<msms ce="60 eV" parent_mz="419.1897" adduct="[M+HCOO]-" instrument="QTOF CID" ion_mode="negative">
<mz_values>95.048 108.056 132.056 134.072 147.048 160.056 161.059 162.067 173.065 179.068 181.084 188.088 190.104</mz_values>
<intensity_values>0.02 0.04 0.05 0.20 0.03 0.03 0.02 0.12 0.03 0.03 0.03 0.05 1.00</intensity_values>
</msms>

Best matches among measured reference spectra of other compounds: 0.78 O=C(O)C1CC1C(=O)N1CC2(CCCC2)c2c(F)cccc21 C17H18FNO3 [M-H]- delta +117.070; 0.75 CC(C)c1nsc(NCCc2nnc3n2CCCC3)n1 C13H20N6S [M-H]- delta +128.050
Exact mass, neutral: 374.1918
Formula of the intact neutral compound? C20H24F2N4O
Proposed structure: Cc1nnc2n1CC(C(=O)NCC1(c3cccc(F)c3F)CCCC1)CC2
